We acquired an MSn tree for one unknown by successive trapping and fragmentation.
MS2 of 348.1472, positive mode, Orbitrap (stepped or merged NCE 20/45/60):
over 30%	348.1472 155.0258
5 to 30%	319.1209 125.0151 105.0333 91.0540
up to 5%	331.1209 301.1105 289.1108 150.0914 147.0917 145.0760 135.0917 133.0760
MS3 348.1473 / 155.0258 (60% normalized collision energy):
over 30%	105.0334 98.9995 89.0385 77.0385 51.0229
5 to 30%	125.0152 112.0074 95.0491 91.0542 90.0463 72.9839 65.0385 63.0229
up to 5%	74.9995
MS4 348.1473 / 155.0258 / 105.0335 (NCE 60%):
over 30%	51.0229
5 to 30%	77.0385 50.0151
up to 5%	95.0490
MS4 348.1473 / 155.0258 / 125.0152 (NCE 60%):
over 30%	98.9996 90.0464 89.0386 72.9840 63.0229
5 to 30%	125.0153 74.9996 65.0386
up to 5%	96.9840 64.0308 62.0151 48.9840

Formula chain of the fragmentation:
C18H23ClN3O2+, minus C10H15N3O gives C8H8ClO+, minus CH3Cl gives C7H5O+
C18H23ClN3O2+, minus C10H15N3O gives C8H8ClO+, minus CH2O gives C7H6Cl+
1. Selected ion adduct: [M+H]+
2. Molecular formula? C18H22ClN3O2
3. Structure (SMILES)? COc1cccc(Cn2cnc3c2CCNC32CCOCC2)c1Cl
